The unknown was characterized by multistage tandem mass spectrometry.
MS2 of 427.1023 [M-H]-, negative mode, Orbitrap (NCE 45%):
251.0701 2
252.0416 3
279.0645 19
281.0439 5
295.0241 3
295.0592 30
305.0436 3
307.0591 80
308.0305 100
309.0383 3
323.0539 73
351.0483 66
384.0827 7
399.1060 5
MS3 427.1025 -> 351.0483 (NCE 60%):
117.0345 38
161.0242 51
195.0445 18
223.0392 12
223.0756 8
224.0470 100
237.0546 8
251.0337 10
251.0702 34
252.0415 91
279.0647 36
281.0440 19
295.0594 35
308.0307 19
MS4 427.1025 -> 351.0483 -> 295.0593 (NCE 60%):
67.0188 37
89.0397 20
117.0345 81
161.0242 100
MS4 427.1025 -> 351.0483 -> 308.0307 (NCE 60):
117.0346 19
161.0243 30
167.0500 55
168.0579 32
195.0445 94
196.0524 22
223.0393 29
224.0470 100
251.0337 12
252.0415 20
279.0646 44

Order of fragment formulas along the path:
C22H19O9- -(C3H8O2)-> C19H11O7- -(C2O2)-> C17H11O5-
C22H19O9- -(C3H8O2)-> C19H11O7- -(C2H3O)-> C17H8O6-
Formula	C22H20O9
Smiles	CC(C)(O)CC(O)c1ccc(O)c2c(=O)c3c(O)c4c(cc3oc12)OC1OC=CC41O
